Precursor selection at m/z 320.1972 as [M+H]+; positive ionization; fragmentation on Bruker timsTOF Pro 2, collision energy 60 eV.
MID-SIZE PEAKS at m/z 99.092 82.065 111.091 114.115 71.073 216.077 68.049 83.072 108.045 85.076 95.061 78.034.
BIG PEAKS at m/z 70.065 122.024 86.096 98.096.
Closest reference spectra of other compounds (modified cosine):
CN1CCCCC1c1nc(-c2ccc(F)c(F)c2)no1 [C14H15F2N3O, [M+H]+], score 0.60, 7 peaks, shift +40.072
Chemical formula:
C17H25N3O3
Major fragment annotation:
122.024 C6H4NO2+, 86.096 C5H12N+, 70.065 C4H8N+
Loss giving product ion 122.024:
C11H22N2O
Moieties:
ester; amide; tertiary amine; pyridine
SMILES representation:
CN(C)C1(CNC(=O)c2ccc(C(=O)OC(C)(C)C)cn2)CC1
